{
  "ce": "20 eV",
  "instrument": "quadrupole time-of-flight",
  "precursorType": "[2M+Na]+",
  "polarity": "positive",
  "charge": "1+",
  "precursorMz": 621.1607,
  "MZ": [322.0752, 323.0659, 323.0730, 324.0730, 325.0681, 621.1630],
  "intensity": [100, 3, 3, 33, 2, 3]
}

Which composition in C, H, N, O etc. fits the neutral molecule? C13H18ClN3OS. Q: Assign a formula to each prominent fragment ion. 322.0752 C13H18ClN3NaOS+.
